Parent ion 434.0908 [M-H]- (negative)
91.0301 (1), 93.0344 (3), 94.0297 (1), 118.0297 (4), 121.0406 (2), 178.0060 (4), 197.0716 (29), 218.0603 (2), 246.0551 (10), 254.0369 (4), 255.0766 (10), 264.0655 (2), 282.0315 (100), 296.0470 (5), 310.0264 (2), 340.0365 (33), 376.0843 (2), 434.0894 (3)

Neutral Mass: 435.0986
Formula: C23H18ClN3O4
Fragments: 255.0766 C14H11N2O3-, 246.0551 C16H8NO2-, 197.0716 C12H9N2O-, 178.0060 C9H5ClNO-
Smiles: Clc1cc(C(Nc2ccccn2)c2ccccc2OCC(=O)O)c(O)c2ncccc12
Name: Mcl1-IN-1
Instrument: Orbitrap ID-X, MSn scans merged into one pseudo-MS2
Collision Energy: stepped or merged NCE 15/20/40/60
